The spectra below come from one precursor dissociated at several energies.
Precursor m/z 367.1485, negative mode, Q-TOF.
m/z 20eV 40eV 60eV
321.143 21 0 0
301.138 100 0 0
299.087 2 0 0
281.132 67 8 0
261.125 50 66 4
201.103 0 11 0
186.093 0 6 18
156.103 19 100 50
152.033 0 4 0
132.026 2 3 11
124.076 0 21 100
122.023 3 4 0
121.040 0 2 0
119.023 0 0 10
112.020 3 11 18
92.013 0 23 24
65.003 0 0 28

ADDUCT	[M+HCOO]-
FRAGMENTS	321.143 C14H20F3N2O3-; 201.103 C12H13N2O-; 186.093 C12H12NO-; 156.103 C8H14NO2-; 124.076 C7H10NO-; 112.020 C5H3FNO-; 92.013 C5H2NO-; 65.003 C4HO-
FORMULA	C14H21F3N2O3
SMILES	COC1(C(=O)N2CC(C(N)=O)C(C(F)(F)F)C2)CCCCC1
